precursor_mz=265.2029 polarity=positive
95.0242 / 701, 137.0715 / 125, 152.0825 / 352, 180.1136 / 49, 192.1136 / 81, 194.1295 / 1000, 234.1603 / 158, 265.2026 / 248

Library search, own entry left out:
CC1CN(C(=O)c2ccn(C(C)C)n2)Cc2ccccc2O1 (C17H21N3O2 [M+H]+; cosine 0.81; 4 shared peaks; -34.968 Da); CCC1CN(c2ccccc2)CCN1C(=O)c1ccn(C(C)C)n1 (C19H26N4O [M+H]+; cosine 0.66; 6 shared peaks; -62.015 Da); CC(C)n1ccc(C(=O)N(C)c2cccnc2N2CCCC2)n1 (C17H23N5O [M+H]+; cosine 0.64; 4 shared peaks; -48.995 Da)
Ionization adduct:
[M+H]+
Anyone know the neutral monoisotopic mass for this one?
264.1950
Formula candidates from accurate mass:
C14H24N4O (+2.3 ppm), C13H29ClN2O (-4.6 ppm), C7H21FN10 (+8.2 ppm); 6 CHNOPSFCl formulas within 10 ppm
Give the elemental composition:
C14H24N4O
Annotation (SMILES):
CC(C)n1ccc(C(=O)N2CCN(C)C(C)(C)C2)n1
Instrument:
Bruker timsTOF Pro 2
CE:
stepped 20/40/60 eV
CCS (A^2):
165.2
